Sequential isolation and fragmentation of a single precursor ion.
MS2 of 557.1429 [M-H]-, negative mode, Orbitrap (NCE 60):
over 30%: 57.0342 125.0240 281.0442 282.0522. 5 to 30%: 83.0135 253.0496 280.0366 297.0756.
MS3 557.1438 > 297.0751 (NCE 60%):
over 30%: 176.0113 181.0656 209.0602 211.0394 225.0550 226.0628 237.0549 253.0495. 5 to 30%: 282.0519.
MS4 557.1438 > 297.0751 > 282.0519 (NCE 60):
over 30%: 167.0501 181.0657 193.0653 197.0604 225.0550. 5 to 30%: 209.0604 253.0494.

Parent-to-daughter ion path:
C31H25O10- -(C14H12O5)-> C17H13O5- -(CH3)-> C16H10O5-
Molecular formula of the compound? C31H26O10. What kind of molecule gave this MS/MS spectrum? Phenylpropanoids and polyketides > Isoflavonoids > Pyranoisoflavonoids. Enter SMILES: COc1ccc(C2Oc3cc(O)cc(O)c3C(=O)C2c2c(O)cc3c(c2O)CC(O)C(c2ccc(O)cc2)O3)cc1.
